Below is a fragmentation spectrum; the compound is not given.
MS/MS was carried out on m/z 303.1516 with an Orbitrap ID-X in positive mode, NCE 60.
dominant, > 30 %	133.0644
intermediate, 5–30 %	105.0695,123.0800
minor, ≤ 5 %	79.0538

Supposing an [M+H]+ ion, M works out to 303.1516 - 1.0073 = 302.1443 Da.
16 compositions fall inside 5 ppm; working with C17H22N2OS (-3.2 ppm; RDBE 8).
Can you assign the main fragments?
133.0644 C9H9O+, loss of C8H14N2S
105.0695 C8H9+, loss of C9H14N2OS
Possible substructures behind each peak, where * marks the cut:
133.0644 *C(=O)c1ccc(C)c(C)c1
105.0695 *c1ccc(C)c(C)c1
The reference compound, O=C(NCC(c1ccsc1)N(C)C)c1ccc(C)c(C)c1, has the formula C17H22N2OS.
